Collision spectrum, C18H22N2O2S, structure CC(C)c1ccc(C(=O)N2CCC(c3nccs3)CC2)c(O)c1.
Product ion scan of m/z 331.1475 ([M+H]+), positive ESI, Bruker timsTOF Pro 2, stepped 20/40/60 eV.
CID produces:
82.066 -> I=2 (C5H8N+)
91.055 -> I=4 (C7H7+)
107.050 -> I=2
119.050 -> I=6 (C8H7O+)
120.058 -> I=13 (C8H8O+)
148.053 -> I=20 (C9H8O2+)
152.054 -> I=11 (C8H10NS+)
163.076 -> I=100 (C10H11O2+)
167.065 -> I=6 (C8H11N2S+)
169.080 -> I=81 (C8H13N2S+)
331.147 -> I=18 (C18H23N2O2S+)
